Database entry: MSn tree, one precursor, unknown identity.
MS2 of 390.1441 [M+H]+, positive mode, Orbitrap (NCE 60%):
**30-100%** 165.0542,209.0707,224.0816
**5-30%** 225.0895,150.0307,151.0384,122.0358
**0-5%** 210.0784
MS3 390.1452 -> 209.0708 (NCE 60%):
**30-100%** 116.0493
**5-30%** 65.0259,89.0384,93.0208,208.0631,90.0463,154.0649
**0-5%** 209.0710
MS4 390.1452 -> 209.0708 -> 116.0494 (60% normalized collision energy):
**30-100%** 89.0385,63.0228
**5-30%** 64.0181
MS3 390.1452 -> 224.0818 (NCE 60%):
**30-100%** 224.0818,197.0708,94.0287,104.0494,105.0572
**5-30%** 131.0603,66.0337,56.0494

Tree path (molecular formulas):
C22H20N3O4+ -(C9H11NO3)-> C13H9N2O+ -(C5H3NO)-> C8H6N+
C22H20N3O4+ -(C9H10O3)-> C13H10N3O+
Formula: C22H19N3O4
Smiles: COc1cccc(OC)c1C(=O)NCc1ccc(-c2nc3ncccc3o2)cc1
